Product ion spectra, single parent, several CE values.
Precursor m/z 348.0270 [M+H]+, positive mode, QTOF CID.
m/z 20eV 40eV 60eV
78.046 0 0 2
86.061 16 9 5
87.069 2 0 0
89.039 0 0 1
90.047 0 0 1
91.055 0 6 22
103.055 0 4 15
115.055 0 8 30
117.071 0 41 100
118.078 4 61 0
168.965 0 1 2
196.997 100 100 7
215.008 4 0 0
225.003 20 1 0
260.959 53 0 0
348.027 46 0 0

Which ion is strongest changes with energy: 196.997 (C9H10Br+) at the low end, 117.071 (C9H9+) at the high end.
- Anyone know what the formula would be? C13H18BrNO3S
- Best-matching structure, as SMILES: Cc1cc(C)c(S(=O)(=O)N2CCOCC2)c(C)c1Br
